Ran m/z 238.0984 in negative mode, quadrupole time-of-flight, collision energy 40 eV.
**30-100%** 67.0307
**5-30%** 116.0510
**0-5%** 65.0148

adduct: [M-H]-
neutral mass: 239.1059
formula: C14H13N3O
fragments: 116.0510 C8H6N-, 67.0307 C3H3N2-
groups: amide; benzene ring; pyrazole; alkyne
smiles: c1ccc(NC(=O)CCn2cccn2)cc1C#C
